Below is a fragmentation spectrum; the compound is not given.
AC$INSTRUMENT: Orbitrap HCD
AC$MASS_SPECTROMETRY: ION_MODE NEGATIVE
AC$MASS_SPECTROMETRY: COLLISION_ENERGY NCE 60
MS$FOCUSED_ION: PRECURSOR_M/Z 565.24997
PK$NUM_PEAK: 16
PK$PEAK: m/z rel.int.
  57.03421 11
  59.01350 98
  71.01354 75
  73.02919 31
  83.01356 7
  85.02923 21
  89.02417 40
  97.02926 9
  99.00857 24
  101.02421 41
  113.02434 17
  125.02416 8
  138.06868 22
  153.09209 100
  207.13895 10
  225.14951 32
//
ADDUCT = [M+HCOO]-
FORMULA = C24H40O12
SMILES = CC(C=CC1(O)C(C)CC(=O)CC1(C)C)OC1OC(COC2OCC(O)C(O)C2O)C(O)C(O)C1O
REPORTED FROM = Alangium platanifolium
